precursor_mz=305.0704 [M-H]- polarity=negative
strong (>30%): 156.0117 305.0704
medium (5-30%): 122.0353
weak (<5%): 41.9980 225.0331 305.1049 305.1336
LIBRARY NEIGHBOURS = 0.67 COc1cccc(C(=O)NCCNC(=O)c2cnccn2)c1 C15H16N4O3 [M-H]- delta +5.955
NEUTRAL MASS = 306.0787
CANDIDATE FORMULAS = C14H7FN8 (-0.3 ppm), C15H15ClN2O3 (+1.8 ppm), C12H16ClFN2O4 (-1.9 ppm), C14H15N2O4P (+2.4 ppm), C13H14N4O3S (-3.2 ppm); 32 CHNOPSFCl formulas within 5 ppm
FORMULA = C13H14N4O3S
PRECURSOR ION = C13H13N4O3S-
SMILES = O=C(NCCNS(=O)(=O)c1ccccc1)c1cnccn1
NAME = N-{2-[(phenylsulfonyl)amino]ethyl}pyrazine-2-carboxamide
INSTRUMENT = Orbitrap ID-X
COLLISION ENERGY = 20% (normalized)
